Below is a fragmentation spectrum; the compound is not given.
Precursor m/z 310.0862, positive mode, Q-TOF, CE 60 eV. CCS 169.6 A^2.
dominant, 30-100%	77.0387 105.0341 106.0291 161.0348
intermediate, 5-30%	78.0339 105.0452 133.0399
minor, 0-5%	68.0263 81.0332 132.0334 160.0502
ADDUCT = [M+H]+
FORMULA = C13H15N3O4S
SMILES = O=C(NCC1CCS(=O)(=O)C1)c1cc(-c2ccco2)[nH]n1
NAME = N-[(1,1-dioxo-1lambda6-thiolan-3-yl)methyl]-5-(furan-2-yl)-1H-pyrazole-3-carboxamide
